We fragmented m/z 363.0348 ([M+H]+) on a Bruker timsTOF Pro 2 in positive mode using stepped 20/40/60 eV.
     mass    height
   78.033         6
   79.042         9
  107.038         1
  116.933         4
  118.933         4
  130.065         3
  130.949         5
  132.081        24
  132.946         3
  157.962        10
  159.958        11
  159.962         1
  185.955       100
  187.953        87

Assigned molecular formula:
C16H15BrN2O3
Which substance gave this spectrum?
2-(4-bromo-1-methyl-1H-pyrrole-2-carbonyl)-1,2,3,4-tetrahydroisoquinoline-3-carboxylic acid
Elucidated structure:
Cn1cc(Br)cc1C(=O)N1Cc2ccccc2CC1C(=O)O
